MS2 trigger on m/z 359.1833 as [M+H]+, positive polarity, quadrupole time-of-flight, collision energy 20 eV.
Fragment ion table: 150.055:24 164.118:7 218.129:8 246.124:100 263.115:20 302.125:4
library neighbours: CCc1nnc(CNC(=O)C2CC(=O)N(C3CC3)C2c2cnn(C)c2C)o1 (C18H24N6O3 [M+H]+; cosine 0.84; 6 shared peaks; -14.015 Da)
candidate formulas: C14H31O8P (+1.0 ppm), C17H22N6O3 (+1.9 ppm), C10H27N6O6P (+8.5 ppm); 62 CHNOPSFCl formulas within 10 ppm
formula: C17H22N6O3
fragments: 263.115 C12H15N4O3+, 246.124 C13H16N3O2+, 150.055 C8H8NO2+
groups: amide, lactam, pyrazole
smiles: Cc1c(C2C(C(=O)N(C)Cc3ncon3)CC(=O)N2C2CC2)cnn1C
